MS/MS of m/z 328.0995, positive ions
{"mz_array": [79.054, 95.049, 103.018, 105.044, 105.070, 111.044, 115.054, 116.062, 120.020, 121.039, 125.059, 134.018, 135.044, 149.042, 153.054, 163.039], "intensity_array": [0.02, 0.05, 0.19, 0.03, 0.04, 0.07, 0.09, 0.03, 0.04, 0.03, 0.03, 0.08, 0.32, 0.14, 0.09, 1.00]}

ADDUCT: [M+H-H2O]+
CANDIDATE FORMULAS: C11H14ClF2N9 (-0.3 ppm), C15H17F2NO6 (+1.1 ppm), C12H22Cl2FN3O3 (+1.6 ppm), C19H20FNS2 (+1.9 ppm), C18H19NO4S (-2.0 ppm); 42 CHNOPSFCl formulas within 5 ppm
FORMULA: C18H19NO4S
FRAGMENTS: 163.039 C9H7O3+; 149.042 C9H9S+; 135.044 C8H7O2+; 134.018 C8H6S+; 103.018 C7H3O+
RDBE: 10
SMILES: COC(=O)c1ccc(C(=O)NCC2(O)CCCc3sccc32)cc1
INSTRUMENT: Orbitrap ID-X
COLLISION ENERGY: 60% (normalized)
